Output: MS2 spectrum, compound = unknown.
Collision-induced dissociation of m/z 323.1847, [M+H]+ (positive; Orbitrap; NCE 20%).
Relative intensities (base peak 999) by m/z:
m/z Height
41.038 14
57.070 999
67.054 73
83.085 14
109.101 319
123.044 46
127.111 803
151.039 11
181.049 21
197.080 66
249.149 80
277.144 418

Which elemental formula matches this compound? C18H26O5
Can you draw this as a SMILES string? CCCCCCCC(=O)c1c(O)cc(O)cc1CC(=O)OCC
Name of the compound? Cytosporone b
